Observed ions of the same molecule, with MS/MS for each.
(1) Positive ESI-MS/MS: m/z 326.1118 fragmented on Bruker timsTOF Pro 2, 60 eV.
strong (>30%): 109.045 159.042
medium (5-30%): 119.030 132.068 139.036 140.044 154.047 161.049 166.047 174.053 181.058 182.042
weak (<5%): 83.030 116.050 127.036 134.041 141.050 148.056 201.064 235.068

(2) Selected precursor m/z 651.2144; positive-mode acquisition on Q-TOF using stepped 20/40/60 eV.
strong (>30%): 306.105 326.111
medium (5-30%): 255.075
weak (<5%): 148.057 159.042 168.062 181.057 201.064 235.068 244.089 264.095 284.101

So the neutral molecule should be 325.1045 from 326.1118 as [M+H]+; 325.1036 from 651.2144 as [2M+H]+.
FORMULA: C15H14F3N3O2
FRAGMENTS: from the [M+H]+ precursor, 235.068 C12H9F2N2O+; 201.064 C9H8F3N2+; 159.042 C8H6F3+; 141.050 C8H7F2+; 132.068 C8H8N2+
SMILES: CC(=O)N1CC(c2nc(Cc3cccc(C(F)(F)F)c3)no2)C1
NAME: 1-[3-(3-{[3-(trifluoromethyl)phenyl]methyl}-1,2,4-oxadiazol-5-yl)azetidin-1-yl]ethan-1-one
